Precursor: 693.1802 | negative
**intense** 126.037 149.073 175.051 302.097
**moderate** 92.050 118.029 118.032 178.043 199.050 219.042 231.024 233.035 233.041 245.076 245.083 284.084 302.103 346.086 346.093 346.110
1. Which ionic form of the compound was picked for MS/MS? [2M-H]-
2. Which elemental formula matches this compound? C16H17N3O4S
3. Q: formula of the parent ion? C32H33N6O8S2-
4. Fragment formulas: 245.076 C13H13N2OS-, 219.042 C10H7N2O4-, 149.073 C8H9N2O-, 126.037 C6H8NS-, 118.029 C7H4NO-
5. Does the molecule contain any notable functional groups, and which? carboxylic acid, amide, benzene ring, thiazole
6. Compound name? 2-({4-[2-(propan-2-yl)-1,3-thiazole-5-amido]phenyl}formamido)acetic acid
7. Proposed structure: CC(C)c1ncc(C(=O)Nc2ccc(C(=O)NCC(=O)O)cc2)s1
8. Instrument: Bruker timsTOF Pro 2
9. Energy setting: 60 eV
10. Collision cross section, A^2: 262.4
